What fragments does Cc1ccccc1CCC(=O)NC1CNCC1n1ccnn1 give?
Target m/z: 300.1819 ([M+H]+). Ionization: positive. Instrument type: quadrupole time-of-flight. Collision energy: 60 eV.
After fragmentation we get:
105.070|100% 68.050|35% 83.061|30% 77.039|29% 103.055|21% 91.055|20% 79.055|20% 119.086|18% 117.070|15% 85.077|9% 80.051|6% 82.053|5% 115.054|4% 97.077|4% 70.041|3% 81.046|3% 128.063|3% 69.045|2% 92.050|2%
